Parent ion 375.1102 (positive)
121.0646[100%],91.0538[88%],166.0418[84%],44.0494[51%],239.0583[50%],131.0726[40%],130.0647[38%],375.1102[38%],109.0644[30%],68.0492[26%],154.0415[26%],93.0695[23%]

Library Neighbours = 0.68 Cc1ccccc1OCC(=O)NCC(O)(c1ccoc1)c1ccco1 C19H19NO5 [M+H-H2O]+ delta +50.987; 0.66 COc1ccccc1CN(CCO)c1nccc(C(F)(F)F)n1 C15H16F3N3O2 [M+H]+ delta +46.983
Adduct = [M+H]+
Neutral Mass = 374.1033
Candidate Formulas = C19H19ClN2O4 (-1.1 ppm), C9H16F6N4O5 (+1.2 ppm), C10H21ClFN6O4P (-1.4 ppm), C10H12F6N8O (-2.4 ppm), C20H15ClN6 (-4.7 ppm); 70 CHNOPSFCl formulas within 5 ppm
Formula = C19H19ClN2O4
Precursor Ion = C19H20ClN2O4+
Groups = amide; carbamate; benzene ring; aryl chloride
Smiles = Cc1ccccc1OCC(=O)NCC1CN(c2cccc(Cl)c2)C(=O)O1
Instrument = Orbitrap ID-X
Collision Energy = merged NCE 20/30/60
